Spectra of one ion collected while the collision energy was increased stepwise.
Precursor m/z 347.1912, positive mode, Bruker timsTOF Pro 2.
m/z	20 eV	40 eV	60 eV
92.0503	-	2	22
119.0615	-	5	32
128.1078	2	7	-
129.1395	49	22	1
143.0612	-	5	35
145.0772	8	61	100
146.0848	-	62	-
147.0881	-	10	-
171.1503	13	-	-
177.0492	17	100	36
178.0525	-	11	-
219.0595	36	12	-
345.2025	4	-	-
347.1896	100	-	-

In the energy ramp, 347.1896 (C18H27N4OS+) starts as the base peak and 145.0772 (C9H9N2+) ends as it.
{"adduct": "[M+H]+", "fragments": "219.0595 C11H11N2OS+, 177.0492 C9H9N2S+, 171.1503 C9H19N2O+, 146.0848 C9H10N2+, 145.0772 C9H9N2+, 143.0612 C9H7N2+, 129.1395 C7H17N2+, 119.0615 C7H7N2+", "formula": "C18H26N4OS", "smiles": "CCN1CCCN(C(=O)CSC(C)c2nc3ccccc3[nH]2)CC1"}
